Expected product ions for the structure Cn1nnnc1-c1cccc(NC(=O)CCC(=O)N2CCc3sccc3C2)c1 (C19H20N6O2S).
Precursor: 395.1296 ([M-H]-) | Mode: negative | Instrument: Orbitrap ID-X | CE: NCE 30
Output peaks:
174.078 999
256.083 750
220.043 278
146.072 259
131.048 208
228.078 117
200.082 106
395.129 77
